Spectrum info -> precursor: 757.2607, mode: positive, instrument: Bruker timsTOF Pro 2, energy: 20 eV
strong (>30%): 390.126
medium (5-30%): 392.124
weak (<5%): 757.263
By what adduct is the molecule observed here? [2M+Na]+. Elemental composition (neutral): C20H21N3O2S.
